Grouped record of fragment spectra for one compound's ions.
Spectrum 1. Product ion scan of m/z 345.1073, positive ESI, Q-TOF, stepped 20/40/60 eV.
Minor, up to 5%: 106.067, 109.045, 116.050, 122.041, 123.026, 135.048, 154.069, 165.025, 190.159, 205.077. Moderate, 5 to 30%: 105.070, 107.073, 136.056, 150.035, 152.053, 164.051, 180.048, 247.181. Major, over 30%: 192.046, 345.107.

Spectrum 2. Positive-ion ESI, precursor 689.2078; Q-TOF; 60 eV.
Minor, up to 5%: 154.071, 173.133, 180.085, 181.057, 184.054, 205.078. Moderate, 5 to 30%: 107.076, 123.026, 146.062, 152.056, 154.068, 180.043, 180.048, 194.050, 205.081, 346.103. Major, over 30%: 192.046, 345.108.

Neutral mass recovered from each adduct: 344.1000 from 345.1073 as [M+H]+, 344.1003 from 689.2078 as [2M+H]+.
1. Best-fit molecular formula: C18H17FN2O2S
2. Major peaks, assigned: from the [2M+H]+ precursor, 192.046 C10H7FNO2+, 180.048 C9H10NOS+, 154.068 C8H12NS+
3. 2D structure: CSc1cccc(N(C)C(=O)c2cc3c(cc2F)NC(=O)CC3)c1
4. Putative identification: 7-fluoro-N-methyl-N-[3-(methylsulfanyl)phenyl]-2-oxo-1,2,3,4-tetrahydroquinoline-6-carboxamide
